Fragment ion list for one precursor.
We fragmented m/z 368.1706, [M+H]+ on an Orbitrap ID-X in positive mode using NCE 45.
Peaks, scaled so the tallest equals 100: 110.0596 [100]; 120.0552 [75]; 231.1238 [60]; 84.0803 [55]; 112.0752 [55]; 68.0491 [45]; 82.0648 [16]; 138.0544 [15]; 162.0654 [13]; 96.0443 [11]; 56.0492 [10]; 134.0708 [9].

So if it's [M+H]+, the molecule itself is 368.1706 - 1.0073 = 367.1633 Da.
Candidates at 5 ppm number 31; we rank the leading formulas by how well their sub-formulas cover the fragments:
C13H22N9O2P -0.2 ppm, 100%
C14H22ClN9O -0.7 ppm, 100%
C19H21N5O3 -3.0 ppm, 100%
C14H21F4N5O2 +0.5 ppm, 97%
C17H20F3N5O +3.6 ppm, 97%
Tie-break: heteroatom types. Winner C19H21N5O3 (-3.0 ppm, RDBE 12); runner-up C13H22N9O2P needs more element kinds.
Product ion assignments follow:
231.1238 C12H15N4O+, loss of C7H7NO2
120.0552 C6H6N3+, loss of C13H16N2O3
112.0752 C6H10NO+, loss of C13H12N4O2
110.0596 C6H8NO+, loss of C13H14N4O2
84.0803 C5H10N+, loss of C14H12N4O3; tetrahydropyridinium (piperidine type)
82.0648 C5H8N+, loss of C14H14N4O3
68.0491 C4H6N+, loss of C15H16N4O3
Match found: C19H21N5O3 / C1(c2nc(-c3ccccn3)no2)CCN(C(=O)Cc2c(C)noc2C)CC1
